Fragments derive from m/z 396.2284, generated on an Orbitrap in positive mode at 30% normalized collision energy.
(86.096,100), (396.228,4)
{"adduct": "[M+H]+", "formula": "C23H29N3O3", "precursor_ion": "C23H30N3O3+", "groups": "amide, tertiary amine, carbamate, benzene ring", "smiles": "CCOC(=O)Nc1ccc2c(c1)N(C(=O)CN(CC)CC)c1ccccc1CC2", "name": "CINPA1"}
